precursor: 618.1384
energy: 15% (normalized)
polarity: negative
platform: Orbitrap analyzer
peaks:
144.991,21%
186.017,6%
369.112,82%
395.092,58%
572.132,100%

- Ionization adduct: [M+HCOO]-
- Neutral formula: C25H22F3N7O4S
- Fragment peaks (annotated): 572.132 C25H21F3N7O4S-
- Name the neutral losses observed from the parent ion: CH2O2 (formic acid from the adduct) to 572.132
- Likely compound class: Amines
- Predicted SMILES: CN(c1ccc(NC(=O)Nc2ccc(OC(F)(F)F)cc2)cc1)c1ccnc(Nc2cccc(S(N)(=O)=O)c2)n1
